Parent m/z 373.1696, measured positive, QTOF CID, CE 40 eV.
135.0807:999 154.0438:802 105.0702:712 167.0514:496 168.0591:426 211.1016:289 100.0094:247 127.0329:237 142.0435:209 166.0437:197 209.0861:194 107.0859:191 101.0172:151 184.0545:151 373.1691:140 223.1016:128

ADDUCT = [M+H]+
CANDIDATE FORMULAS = C19H24N4O2S (+0.9 ppm), C15H29FO7S (+1.4 ppm), C13H27Cl2FN6O (+4.2 ppm), C16H23ClF2N6 (-4.7 ppm), C16H26Cl2N6 (+7.3 ppm); 83 CHNOPSFCl formulas within 10 ppm
FORMULA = C19H24N4O2S
FRAGMENTS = 211.1016 C9H15N4S+, 168.0591 C7H10N3S+, 154.0438 C6H8N3S+, 135.0807 C9H11O+, 105.0702 C8H9+
SMILES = Cc1cc(C)cc(OCC(=O)N2CCN(c3nc(C4CC4)ns3)CC2)c1
